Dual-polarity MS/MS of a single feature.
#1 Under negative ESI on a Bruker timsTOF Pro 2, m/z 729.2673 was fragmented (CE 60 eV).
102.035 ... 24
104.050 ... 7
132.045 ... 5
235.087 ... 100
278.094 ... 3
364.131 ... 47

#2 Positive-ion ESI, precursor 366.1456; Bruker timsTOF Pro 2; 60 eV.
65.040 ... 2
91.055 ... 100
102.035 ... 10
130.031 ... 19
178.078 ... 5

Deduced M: 365.1373 from 729.2673 as [2M-H]-, 365.1383 from 366.1456 as [M+H]+.
Formula	C20H19N3O4
Fragments	from the [2M-H]- precursor, 364.131 C20H18N3O4-; 278.094 C16H12N3O2-; 235.087 C15H11N2O-
Smiles	CC(CNC(=O)c1nn(Cc2ccccc2)c(=O)c2ccccc12)C(=O)O
